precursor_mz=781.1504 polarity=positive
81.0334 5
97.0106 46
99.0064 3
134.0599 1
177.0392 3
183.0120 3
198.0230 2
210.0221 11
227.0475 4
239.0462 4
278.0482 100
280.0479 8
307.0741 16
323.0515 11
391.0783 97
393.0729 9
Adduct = [2M+H]+
Neutral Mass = 390.0708
Formula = C18H18N2O4S2
Fragments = 391.0783 C18H19N2O4S2+, 278.0482 C13H12NO4S+, 97.0106 C5H5S+
Smiles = Cc1ccc(S(=O)(=O)NCc2ccco2)cc1C(=O)NCc1cccs1
Name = 5-{[(furan-2-yl)methyl]sulfamoyl}-2-methyl-N-[(thiophen-2-yl)methyl]benzamide
Instrument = Bruker timsTOF Pro 2
Collision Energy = 20/40/60 eV combined
Ccs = 248.4
